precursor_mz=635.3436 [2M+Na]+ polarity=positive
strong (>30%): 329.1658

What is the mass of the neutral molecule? 306.1766. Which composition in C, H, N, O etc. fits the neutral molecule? C17H26N2OS. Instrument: Bruker timsTOF Pro 2. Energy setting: 20 eV. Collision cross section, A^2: 257.1.
